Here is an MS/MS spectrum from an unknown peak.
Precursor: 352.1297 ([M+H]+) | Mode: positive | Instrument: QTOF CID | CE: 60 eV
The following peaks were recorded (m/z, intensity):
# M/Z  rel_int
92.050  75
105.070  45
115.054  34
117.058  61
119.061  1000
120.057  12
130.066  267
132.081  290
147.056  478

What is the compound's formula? C19H17N3O4
Please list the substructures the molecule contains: carboxylic acid; amide; benzene ring; imidazole
Any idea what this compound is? 2-[2-(2-oxo-2,3-dihydro-1H-1,3-benzodiazol-1-yl)acetyl]-1,2,3,4-tetrahydroisoquinoline-3-carboxylic acid
What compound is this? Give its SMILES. O=C(O)C1Cc2ccccc2CN1C(=O)Cn1c(=O)[nH]c2ccccc21
